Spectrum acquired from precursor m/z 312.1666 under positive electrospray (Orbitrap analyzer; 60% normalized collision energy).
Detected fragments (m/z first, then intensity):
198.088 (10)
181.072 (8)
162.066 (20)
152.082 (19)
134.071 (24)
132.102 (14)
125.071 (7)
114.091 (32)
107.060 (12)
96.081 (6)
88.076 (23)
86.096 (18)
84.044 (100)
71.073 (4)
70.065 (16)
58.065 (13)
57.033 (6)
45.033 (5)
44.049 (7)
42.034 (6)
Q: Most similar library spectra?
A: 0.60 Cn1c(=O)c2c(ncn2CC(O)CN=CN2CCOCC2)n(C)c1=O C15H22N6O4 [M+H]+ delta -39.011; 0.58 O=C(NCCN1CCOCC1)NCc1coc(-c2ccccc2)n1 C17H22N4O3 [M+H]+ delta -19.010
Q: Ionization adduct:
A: [M+H]+
Q: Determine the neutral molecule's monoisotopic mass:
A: 311.1594
Q: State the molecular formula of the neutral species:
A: C13H21N5O4
Q: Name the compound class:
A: Imidazopyrimidines / Purines and purine derivatives
Q: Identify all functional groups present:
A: alcohol, tertiary amine, imidazole, pyrimidine
Q: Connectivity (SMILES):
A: C(O)CN(C)CC(O)Cn1cnc2c1c(=O)n(C)c(=O)n2C
Q: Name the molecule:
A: Xanthinol
